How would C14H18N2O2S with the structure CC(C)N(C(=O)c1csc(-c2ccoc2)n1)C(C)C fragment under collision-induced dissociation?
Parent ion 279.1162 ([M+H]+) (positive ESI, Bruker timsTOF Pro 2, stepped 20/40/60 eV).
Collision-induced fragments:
Big peaks: 177.996 [C8H4NO2S+],237.070 [C11H13N2O2S+]. Mid-size peaks: 106.030,150.002 [C7H4NOS+],177.013 [C8H5N2OS+],195.023 [C8H7N2O2S+]. Small peaks: 279.117 [C14H19N2O2S+].
